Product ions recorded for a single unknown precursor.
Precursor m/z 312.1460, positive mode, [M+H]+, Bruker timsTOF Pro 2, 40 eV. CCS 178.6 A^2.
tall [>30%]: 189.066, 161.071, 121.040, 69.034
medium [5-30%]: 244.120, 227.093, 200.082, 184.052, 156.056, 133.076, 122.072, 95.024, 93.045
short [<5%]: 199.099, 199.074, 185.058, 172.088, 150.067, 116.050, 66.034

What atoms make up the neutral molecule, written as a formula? C16H17N5O2
Report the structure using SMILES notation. CN(Cc1ncccn1)C(=O)c1ccnc(NC(=O)C2CC2)c1
